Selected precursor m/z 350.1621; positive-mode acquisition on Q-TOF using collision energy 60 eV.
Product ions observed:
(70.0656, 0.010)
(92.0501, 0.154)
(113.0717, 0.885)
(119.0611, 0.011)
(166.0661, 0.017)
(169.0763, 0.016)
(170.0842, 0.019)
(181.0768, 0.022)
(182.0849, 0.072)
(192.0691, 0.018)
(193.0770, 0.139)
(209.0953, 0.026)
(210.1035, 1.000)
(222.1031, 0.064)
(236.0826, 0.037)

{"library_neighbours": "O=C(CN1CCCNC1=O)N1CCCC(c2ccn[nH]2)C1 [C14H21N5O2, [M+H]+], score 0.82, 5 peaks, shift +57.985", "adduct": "[M+H]+", "formula": "C19H19N5O2", "fragments": "222.1031 C14H12N3+, 210.1035 C13H12N3+, 193.0770 C13H9N2+, 113.0717 C5H9N2O+, 92.0501 C6H6N+", "smiles": "[nH]1c(-c2cccc(NC(=O)CN3CCCNC3=O)c2)nc2ccccc12"}
